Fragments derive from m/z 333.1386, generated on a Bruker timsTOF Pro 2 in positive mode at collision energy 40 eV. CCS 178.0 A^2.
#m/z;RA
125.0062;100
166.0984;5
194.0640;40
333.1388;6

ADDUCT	[M+H]+
FORMULA	C16H20N4O2S
FRAGMENTS	194.0640 C10H12NOS+; 166.0984 C8H12N3O+; 125.0062 C6H5OS+
SMILES	COc1nc(C)cc(N2CCN(C(=O)c3ccc(C)s3)CC2)n1
